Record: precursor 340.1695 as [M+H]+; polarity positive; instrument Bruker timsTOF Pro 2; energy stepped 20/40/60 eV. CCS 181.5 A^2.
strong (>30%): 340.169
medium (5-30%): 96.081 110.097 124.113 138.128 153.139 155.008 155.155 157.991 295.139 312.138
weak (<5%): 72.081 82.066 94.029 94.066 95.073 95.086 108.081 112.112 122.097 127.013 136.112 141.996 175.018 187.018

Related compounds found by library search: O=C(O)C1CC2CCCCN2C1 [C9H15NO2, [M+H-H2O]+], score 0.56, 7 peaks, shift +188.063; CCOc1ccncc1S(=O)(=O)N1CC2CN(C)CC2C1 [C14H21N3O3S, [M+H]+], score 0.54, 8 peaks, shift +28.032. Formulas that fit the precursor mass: C16H25N3O3S (+1.7 ppm), C11H20F3N7O2 (-2.5 ppm), C16H25F4NS (-6.4 ppm), C16H22FN3O4 (+8.2 ppm); 41 CHNOPSFCl formulas within 10 ppm. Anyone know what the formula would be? C16H25N3O3S. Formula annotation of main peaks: 312.138 C14H22N3O3S+, 155.155 C9H19N2+, 110.097 C7H12N+. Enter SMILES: CCOc1ccncc1S(=O)(=O)N1CCCC2CN(C)CCC21.
